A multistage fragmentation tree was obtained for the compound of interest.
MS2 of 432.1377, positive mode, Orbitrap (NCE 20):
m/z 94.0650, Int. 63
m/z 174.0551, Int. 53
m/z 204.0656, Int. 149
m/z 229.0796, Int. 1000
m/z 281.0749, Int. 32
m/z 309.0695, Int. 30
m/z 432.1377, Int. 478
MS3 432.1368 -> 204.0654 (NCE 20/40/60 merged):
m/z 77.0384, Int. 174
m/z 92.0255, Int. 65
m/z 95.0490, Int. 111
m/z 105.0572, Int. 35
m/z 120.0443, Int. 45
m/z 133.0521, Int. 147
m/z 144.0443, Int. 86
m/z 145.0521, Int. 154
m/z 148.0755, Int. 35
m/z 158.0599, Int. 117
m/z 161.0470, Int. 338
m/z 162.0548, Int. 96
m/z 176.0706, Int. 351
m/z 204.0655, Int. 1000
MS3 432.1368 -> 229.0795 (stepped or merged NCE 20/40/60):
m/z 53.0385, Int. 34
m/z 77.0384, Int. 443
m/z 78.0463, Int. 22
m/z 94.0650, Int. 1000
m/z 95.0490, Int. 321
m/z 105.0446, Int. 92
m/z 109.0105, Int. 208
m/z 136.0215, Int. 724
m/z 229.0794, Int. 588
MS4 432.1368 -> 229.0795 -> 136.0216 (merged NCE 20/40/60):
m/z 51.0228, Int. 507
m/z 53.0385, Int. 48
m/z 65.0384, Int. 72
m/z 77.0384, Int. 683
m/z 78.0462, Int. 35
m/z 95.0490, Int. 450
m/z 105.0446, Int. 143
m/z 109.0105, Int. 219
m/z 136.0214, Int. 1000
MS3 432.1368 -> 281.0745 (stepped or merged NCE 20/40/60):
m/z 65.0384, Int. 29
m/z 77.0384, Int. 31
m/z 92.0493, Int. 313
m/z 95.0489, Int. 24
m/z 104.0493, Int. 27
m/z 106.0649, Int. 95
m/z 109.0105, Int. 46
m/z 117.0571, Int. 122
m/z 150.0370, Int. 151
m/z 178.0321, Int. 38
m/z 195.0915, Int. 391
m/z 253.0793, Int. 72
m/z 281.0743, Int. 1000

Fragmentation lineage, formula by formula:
C24H22N3O3S+ -(C13H12N2S)-> C11H10NO3+
C24H22N3O3S+ -(C11H9NO3)-> C13H13N2S+ -(C6H7N)-> C7H6NS+
C24H22N3O3S+ -(C8H9NO2)-> C16H13N2OS+
Selected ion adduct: [M+H]+. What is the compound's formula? C24H21N3O3S. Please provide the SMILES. c1cccc(NC(=O)CC2SC(=Nc3ccccc3)N(c3ccccc3)C2=O)c1OC.
